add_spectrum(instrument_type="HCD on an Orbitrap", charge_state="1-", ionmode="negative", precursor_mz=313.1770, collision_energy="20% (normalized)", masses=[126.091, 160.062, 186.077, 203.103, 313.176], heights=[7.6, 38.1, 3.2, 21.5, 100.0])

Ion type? [M-H]-
Which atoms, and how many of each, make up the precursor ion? C16H21N6O-
Note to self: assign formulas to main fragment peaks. 203.103 C9H11N6-, 186.077 C9H8N5-, 160.062 C7H6N5-, 126.091 C7H12NO-
m/z 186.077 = C9H8N5-
The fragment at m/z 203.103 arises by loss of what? C7H10O
Neutral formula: C16H22N6O
Double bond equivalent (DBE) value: 9
Give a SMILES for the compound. O=C(NCCNc1ccc(-n2cccn2)nn1)C1CCCCC1
Name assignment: N-(2-((6-(1H-pyrazol-1-yl)pyridazin-3-yl)amino)ethyl)cyclohexanecarboxamide
